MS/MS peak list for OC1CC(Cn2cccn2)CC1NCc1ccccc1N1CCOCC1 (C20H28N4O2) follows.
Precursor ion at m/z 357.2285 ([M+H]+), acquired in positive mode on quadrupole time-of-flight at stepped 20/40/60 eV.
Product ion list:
- 30-100%: 176.108 [C11H14NO+]
- 5-30%: 118.066 [C8H8N+], 120.081 [C8H10N+], 146.097 [C10H12N+], 148.113 [C10H14N+]
- 0-5%: 91.055 [C7H7+], 131.073 [C9H9N+], 357.229 [C20H29N4O2+]
